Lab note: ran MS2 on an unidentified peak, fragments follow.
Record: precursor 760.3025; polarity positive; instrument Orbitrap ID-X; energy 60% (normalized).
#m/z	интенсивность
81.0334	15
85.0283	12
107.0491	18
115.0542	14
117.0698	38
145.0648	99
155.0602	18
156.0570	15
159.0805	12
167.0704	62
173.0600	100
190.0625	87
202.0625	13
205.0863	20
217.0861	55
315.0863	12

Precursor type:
[M+NH4]+
Top-ranked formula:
C34H46O18
NPClassifier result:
Shikimates and Phenylpropanoids > Lignans > Furofuranoid lignans
Proposed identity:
Liriodendrin
Structure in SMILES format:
COc1cc(C2OCC3C(c4cc(OC)c(OC5OC(CO)C(O)C(O)C5O)c(OC)c4)OCC23)cc(OC)c1OC1OC(CO)C(O)C(O)C1O
